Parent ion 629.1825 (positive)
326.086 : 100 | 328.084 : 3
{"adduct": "[2M+Na]+", "formula": "C13H21NO3S2", "rdbe": "4", "instrument": "Bruker timsTOF Pro 2", "collision_energy": "stepped 20/40/60 eV", "ccs": "244.0"}
